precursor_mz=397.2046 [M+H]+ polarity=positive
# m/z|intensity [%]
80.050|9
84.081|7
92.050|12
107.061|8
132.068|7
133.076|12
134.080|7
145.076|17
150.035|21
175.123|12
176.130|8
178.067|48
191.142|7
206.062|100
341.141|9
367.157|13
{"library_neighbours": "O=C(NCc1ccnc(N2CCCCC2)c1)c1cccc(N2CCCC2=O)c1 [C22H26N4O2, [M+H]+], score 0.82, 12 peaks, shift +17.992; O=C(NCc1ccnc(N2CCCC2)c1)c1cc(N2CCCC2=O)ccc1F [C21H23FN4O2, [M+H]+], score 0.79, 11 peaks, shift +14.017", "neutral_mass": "396.1962", "formula": "C22H25FN4O2", "precursor_ion": "C22H26FN4O2+", "fragments": "367.157 C20H20FN4O2+, 206.062 C11H9FNO2+, 178.067 C10H9FNO+, 175.123 C11H15N2+, 150.035 C8H5FNO+, 145.076 C9H9N2+, 133.076 C8H9N2+, 92.050 C6H6N+", "rdbe": "12", "smiles": "O=C(NCc1ccnc(N2CCCCC2)c1)c1cc(N2CCCC2=O)ccc1F", "instrument": "Bruker timsTOF Pro 2", "collision_energy": "60 eV", "ccs": "197.4"}
